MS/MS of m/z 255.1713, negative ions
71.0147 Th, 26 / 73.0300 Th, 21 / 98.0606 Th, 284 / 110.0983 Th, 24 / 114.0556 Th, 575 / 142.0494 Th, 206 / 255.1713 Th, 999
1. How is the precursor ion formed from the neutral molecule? [M-H]-
2. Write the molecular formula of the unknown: C13H24N2O3
3. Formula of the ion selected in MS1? C13H23N2O3-
4. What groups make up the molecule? carboxylic acid, amide, tertiary amine, piperidine
5. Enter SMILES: C1(C)CCCC(C)N1C(=O)CN(C)C(C)C(=O)O
6. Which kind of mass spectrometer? Bruker timsTOF Pro 2
7. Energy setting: 20/40/60 eV combined
8. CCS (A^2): 173.9
